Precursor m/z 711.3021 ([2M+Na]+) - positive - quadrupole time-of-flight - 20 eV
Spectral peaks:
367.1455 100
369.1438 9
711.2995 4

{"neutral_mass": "344.1558", "formula": "C19H24N2O2S", "precursor_ion": "C38H48N4NaO4S2+"}
